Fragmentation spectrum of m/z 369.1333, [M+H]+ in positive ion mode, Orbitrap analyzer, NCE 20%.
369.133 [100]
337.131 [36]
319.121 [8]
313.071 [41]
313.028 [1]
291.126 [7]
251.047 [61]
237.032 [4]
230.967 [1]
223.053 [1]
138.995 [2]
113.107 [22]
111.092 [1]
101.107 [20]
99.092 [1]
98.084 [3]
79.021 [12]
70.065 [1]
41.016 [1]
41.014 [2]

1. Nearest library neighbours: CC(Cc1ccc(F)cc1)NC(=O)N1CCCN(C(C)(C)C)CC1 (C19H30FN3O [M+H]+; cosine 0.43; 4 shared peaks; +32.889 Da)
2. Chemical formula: C21H20O6
3. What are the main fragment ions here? 313.071 C17H13O6+
4. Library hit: Icaritin
5. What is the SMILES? Oc1c(-c2ccc(OC)cc2)oc2c(CC=C(C)C)c(O)cc(O)c2c1=O
